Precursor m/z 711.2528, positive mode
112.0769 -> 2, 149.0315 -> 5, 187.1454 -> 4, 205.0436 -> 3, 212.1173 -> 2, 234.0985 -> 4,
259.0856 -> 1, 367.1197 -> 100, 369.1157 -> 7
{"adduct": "[2M+Na]+", "formula": "C17H20N4O2S", "precursor_ion": "C34H40N8NaO4S2+", "smiles": "c1ccc(NC(=O)C2CSCN2C(=O)c2cc(C)n[nH]2)c(C)c1C", "instrument": "Bruker timsTOF Pro 2", "collision_energy": "60 eV", "ccs": "259.6"}
